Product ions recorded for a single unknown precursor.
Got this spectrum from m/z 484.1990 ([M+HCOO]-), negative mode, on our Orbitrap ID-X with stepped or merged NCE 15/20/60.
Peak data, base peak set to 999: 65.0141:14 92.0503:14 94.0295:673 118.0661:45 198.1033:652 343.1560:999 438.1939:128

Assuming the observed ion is [M+HCOO]-, M is 484.1990 - 44.9982 = 439.2008 Da.
Accurate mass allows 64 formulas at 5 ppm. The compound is C26H25N5O2 (-0.1 ppm, 17 rings plus double bonds).
Reading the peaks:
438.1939 C26H24N5O2-, loss of formic acid from the adduct (CH2O2)
343.1560 C21H19N4O-, loss of C6H7NO3
198.1033 C12H12N3-, loss of C15H14N2O4
118.0661 C8H8N-, loss of C19H18N4O4
94.0295 C5H4NO-, loss of C22H22N4O3
We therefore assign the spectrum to O=C(Nc1cc(C2CC2)nn1-c1ccccc1)NC(Cn1ccccc1=O)c1ccccc1, a compound of formula C26H25N5O2.
